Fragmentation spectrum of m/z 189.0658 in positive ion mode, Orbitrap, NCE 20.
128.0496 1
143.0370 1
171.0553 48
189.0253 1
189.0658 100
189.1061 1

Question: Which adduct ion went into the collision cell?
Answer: [M+H]+
Question: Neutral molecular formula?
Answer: C10H8N2O2
Question: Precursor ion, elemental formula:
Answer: C10H9N2O2+
Question: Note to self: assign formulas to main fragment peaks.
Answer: 171.0553 C10H7N2O+
Question: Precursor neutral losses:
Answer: H2O (water) to 171.0553
Question: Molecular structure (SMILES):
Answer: Nc1c(C(=O)O)cnc2ccccc12
